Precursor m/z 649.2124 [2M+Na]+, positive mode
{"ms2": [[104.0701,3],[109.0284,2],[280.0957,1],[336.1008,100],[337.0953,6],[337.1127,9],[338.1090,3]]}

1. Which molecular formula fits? C15H17F2NO4
2. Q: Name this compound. 2-{4-[4-(difluoromethyl)piperidine-1-carbonyl]phenoxy}acetic acid
3. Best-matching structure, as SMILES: O=C(O)COc1ccc(C(=O)N2CCC(C(F)F)CC2)cc1
4. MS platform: Bruker timsTOF Pro 2
5. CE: 40 eV
6. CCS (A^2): 253.8
